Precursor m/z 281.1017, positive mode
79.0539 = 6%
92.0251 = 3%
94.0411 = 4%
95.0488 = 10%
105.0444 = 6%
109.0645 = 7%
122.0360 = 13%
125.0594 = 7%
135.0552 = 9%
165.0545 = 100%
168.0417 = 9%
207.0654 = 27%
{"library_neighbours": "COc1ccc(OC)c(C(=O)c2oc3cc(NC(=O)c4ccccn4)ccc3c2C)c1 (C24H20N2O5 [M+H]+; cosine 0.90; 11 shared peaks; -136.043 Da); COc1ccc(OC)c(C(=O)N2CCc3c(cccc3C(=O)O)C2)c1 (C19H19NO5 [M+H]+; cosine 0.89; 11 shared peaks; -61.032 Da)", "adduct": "[M+H]+", "neutral_mass": "280.0947", "candidate_formulas": "C14H16O6 (-0.9 ppm), C10H13ClN8 (-2.7 ppm), C8H17N4O5P (+2.7 ppm), C12H16ClF3N2 (-3.5 ppm), C15H20OS2 (-4.0 ppm); 14 CHNOPSFCl formulas within 5 ppm", "formula": "C14H16O6", "fragments": "207.0654 C11H11O4+, 165.0545 C9H9O3+, 125.0594 C7H9O2+, 122.0360 C7H6O2+, 109.0645 C7H9O+, 95.0488 C6H7O+, 94.0411 C6H6O+, 79.0539 C6H7+", "smiles": "CCOC(=O)C(=O)CC(=O)c1cc(OC)ccc1OC", "name": "ethyl 4-(2,5-dimethoxyphenyl)-2,4-dioxobutanoate", "instrument": "Orbitrap ID-X", "collision_energy": "merged NCE 20/60"}
